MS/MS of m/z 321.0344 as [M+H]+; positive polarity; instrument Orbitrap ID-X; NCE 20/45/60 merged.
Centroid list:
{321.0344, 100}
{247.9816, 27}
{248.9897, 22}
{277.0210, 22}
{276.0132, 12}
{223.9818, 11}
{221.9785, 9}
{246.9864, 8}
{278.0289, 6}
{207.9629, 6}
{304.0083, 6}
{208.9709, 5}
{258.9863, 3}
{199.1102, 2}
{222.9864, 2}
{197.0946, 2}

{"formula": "C13H13BrN4O", "smiles": "NC(=O)C1CCCN1c1ncnc2ccc(Br)cc12"}
